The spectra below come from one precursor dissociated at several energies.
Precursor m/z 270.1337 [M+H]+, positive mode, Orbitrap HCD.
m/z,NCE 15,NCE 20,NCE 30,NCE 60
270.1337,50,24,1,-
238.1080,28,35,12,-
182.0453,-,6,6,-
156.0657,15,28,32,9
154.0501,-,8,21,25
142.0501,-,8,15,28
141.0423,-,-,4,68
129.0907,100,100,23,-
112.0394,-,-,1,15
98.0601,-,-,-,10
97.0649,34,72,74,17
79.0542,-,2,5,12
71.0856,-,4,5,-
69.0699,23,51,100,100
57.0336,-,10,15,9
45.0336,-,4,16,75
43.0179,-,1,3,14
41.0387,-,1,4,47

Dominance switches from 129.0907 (C7H13O2+) to 69.0699 (C5H9+) across the collision energy range.
FRAGMENTS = 238.1080 C12H16NO4+, 156.0657 C7H10NO3+, 154.0501 C7H8NO3+, 142.0501 C6H8NO3+, 141.0423 C6H7NO3+, 129.0907 C7H13O2+, 112.0394 C5H6NO2+, 97.0649 C6H9O+
FORMULA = C13H19NO5
NAME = 2-(1-hydroxy-1-methoxy-3-methylbutyl)-6-methyl-5H-[1,3]dioxolo[4,5-c]pyridin-4-one
SMILES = O1c2c(cc(C)[nH]c2=O)OC1C(O)(CC(C)C)OC
